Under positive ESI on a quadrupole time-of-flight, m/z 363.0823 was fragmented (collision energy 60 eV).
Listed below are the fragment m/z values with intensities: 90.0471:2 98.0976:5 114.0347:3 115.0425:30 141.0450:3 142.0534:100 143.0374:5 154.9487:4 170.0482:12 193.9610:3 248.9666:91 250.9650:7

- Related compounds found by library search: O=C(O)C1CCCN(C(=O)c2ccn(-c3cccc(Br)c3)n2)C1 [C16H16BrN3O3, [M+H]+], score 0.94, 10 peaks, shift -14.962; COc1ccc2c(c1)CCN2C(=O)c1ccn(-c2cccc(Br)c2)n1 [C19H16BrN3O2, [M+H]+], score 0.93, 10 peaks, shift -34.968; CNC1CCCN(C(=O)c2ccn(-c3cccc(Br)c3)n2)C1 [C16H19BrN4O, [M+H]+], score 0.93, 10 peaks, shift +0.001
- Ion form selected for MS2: [M+H]+
- Theoretical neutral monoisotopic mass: 362.0742
- Give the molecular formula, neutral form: C16H19BrN4O
- Annotate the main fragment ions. 248.9666 C10H6BrN2O+, 170.0482 C10H6N2O+, 154.9487 C6H4Br+, 142.0534 C9H6N2+, 141.0450 C9H5N2+, 98.0976 C6H12N+
- Identify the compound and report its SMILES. CC1CC(N)CCN1C(=O)c1ccn(-c2cccc(Br)c2)n1
